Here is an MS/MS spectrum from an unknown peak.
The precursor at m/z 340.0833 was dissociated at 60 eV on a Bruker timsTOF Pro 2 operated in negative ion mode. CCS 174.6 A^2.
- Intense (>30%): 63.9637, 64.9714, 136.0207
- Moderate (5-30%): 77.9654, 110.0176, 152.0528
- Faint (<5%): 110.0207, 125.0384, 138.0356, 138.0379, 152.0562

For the [M-H]- case the neutral comes to 340.0833 + 1.0073 = 341.0906 Da.
Got 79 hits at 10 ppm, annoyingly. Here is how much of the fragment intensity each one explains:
C11H15N7O4S -0.1 ppm, 100%
C16H17F2NO3S +2.5 ppm, 100%
C16H20FNO2S2 -4.0 ppm, 100%
In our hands C16H17F2NO3S and C11H15N7O4S covered the product ions equally; we went with C16H17F2NO3S (+2.5 ppm, RDBE 8).
Proposed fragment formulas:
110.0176 C6H3FO-, loss of C10H13FNO2S
77.9654 NO2S-, loss of C16H16F2O
64.9714 HO2S-, loss of C16H15F2NO
63.9637 O2S-, loss of C16H16F2NO
Annotated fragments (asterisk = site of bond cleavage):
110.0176 *Oc1ccc(*)cc1F
77.9654 *NS(*)(=O)=O
Final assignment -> N-[1-(3-fluoro-4-methoxyphenyl)ethyl]-1-(4-fluorophenyl)methanesulfonamide, C16H17F2NO3S, COc1ccc(C(C)NS(=O)(=O)Cc2ccc(F)cc2)cc1F
